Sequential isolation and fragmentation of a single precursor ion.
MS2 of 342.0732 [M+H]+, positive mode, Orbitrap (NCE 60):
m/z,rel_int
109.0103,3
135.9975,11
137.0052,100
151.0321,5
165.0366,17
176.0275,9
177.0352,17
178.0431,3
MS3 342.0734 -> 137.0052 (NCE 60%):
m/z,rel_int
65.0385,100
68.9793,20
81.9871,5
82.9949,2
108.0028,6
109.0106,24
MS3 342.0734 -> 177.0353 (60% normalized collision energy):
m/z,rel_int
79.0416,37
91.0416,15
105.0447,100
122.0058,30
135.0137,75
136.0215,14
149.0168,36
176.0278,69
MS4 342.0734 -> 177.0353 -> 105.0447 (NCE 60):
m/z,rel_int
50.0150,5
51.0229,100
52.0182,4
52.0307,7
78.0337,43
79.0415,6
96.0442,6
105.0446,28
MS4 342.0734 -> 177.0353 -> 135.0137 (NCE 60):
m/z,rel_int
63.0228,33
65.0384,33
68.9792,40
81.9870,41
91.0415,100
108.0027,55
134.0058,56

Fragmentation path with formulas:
C17H16N3OS2+ -(C10H11N3S)-> C7H5OS+
C17H16N3OS2+ -(C9H9OS)-> C8H7N3S+ -(CH2N2)-> C7H5NS+
So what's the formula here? C17H15N3OS2
What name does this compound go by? 4-(ethylthio)-N-(4-(pyridin-3-yl)thiazol-2-yl)benzamide
Annotation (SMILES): CCSc1ccc(C(=O)Nc2nc(-c3cccnc3)cs2)cc1
